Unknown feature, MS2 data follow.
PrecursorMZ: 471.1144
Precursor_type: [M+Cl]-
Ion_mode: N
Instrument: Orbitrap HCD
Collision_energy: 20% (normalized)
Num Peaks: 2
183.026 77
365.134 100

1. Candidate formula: C18H23F3N2O7
2. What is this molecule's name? ethyl 6-hydroxy-1-methyl-2-oxo-6-(trifluoromethyl)-4-(3,4,5-trimethoxyphenyl)hexahydro-5-pyrimidinecarboxylate
3. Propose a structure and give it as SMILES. CCOC(=O)C1C(c2cc(OC)c(OC)c(OC)c2)NC(=O)N(C)C1(O)C(F)(F)F
